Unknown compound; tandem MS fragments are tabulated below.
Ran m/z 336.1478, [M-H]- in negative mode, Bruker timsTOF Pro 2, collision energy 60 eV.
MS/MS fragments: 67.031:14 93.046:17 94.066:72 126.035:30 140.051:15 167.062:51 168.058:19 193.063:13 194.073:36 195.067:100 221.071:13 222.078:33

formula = C18H19N5O2
smiles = Cc1nn(C)c2nc(C=Cc3ccnn3CC3CC3)cc(C(=O)O)c12
